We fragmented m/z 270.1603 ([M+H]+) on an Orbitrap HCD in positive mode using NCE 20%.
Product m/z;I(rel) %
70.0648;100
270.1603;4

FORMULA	C16H19N3O
SMILES	c1ccc2c(c1)CCC2Cc1nc(C2CCCN2)no1
